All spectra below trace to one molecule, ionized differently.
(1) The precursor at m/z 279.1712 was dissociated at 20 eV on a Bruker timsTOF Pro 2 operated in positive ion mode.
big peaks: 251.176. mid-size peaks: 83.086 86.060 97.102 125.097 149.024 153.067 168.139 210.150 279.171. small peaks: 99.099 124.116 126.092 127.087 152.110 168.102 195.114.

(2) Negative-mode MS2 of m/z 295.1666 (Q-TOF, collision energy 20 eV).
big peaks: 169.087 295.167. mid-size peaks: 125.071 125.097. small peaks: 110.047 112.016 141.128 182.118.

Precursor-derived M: 296.1745 from 279.1712 as [M+H-H2O]+, 296.1739 from 295.1666 as [M-H]-.
formula: C15H24N2O4
fragments: from the [M+H-H2O]+ precursor, 251.176 C14H23N2O2+; 168.139 C10H18NO+; 153.067 C7H9N2O2+; 97.102 C7H13+; 83.086 C6H11+
smiles: OC(=O)CC(C)(CC(C)C)C(=O)N(C)c1c(C)noc1C
